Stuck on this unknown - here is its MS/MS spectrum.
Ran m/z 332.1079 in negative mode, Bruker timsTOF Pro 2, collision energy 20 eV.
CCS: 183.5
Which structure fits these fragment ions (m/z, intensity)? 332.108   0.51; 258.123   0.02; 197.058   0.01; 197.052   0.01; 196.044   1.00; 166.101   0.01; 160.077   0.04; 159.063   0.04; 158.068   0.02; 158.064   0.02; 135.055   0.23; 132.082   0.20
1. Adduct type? [M-H]-
2. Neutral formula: C16H19N3O3S
3. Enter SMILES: Cc1n[nH]c(C)c1CC(=O)N(C)C1CS(=O)(=O)c2ccccc21
4. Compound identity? 2-(3,5-dimethyl-1H-pyrazol-4-yl)-N-(1,1-dioxo-2,3-dihydro-1lambda6-benzothiophen-3-yl)-N-methylacetamide
